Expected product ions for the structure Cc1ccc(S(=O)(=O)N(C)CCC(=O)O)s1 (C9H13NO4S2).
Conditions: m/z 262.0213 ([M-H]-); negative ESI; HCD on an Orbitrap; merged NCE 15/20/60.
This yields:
(63.9620 | 5); (64.9698 | 21); (91.9808 | 2); (97.0115 | 25); (111.0146 | 6);
(190.0003 | 100); (262.0216 | 6)
